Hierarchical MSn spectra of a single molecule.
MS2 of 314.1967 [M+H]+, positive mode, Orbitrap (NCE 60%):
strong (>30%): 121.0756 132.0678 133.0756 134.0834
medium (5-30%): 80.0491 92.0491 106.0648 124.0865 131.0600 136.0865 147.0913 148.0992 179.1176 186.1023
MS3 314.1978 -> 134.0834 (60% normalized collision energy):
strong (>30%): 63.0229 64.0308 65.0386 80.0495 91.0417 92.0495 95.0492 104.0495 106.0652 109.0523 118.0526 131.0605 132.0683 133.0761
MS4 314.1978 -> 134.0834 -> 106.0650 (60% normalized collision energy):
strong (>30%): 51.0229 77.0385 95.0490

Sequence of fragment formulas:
C17H24N5O+ -(C9H14N3O)-> C8H10N2+ -(CH2N)-> C7H8N+
Question: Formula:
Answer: C17H23N5O
Question: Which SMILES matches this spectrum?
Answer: Cc1cnc(NCc2ccnc(N3CCOC(C)C3)c2)nc1C
